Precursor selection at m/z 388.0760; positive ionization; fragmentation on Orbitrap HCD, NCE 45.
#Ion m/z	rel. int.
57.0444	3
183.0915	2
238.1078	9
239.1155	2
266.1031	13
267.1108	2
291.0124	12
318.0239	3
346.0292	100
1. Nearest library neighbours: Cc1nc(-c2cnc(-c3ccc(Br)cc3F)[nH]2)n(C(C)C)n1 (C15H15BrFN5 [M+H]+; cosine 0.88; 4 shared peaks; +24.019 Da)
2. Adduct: [M+H]+
3. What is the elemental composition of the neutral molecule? C17H18BrN5O
4. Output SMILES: Cc1nc(-c2cn3c(n2)-c2ccc(Br)cc2OCC3)n(C(C)C)n1
